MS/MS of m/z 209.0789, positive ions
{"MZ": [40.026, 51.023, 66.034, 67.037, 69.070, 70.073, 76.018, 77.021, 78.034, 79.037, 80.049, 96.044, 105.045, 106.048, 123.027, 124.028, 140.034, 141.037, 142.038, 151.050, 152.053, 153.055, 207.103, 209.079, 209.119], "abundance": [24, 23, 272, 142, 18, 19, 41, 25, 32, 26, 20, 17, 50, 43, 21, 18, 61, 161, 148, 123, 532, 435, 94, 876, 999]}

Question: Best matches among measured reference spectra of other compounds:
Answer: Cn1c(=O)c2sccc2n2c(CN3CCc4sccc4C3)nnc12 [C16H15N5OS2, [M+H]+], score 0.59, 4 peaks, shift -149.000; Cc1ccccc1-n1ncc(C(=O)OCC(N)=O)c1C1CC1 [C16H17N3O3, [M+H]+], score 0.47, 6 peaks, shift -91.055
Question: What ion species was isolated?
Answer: [M+Na]+
Question: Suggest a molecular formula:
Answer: C9H14O4
Question: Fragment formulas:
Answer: 153.055 C8H9O3+; 142.038 C8H7NaO+
Question: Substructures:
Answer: carboxylic acid
Question: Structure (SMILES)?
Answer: O=C(O)C1CCC(C2CCCO2)O1
Question: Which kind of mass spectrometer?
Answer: Orbitrap ID-X, MSn scans merged into one pseudo-MS2
Question: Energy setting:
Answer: merged NCE 20/40/45/60
